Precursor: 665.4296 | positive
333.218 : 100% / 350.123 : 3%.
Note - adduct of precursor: [2M+H]+. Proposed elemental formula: C19H28N2O3. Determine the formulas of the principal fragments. 333.218 C19H29N2O3+. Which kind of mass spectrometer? Bruker timsTOF Pro 2. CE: 20 eV. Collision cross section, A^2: 259.6.
